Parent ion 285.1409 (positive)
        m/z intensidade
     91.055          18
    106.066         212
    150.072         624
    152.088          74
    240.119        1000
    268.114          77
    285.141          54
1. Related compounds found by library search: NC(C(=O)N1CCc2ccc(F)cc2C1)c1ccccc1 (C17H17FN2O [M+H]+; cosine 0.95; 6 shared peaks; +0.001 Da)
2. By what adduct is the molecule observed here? [M+H]+
3. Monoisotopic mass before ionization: 284.1325
4. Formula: C17H17FN2O
5. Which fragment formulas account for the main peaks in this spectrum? 268.114 C17H15FNO+; 240.119 C16H15FN+; 150.072 C9H9FN+
6. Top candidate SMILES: NC(C(=O)N1CCc2c(F)cccc2C1)c1ccccc1
7. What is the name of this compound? 2-amino-1-(5-fluoro-1,2,3,4-tetrahydroisoquinolin-2-yl)-2-phenylethan-1-one
8. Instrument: Bruker timsTOF Pro 2
9. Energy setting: 20 eV
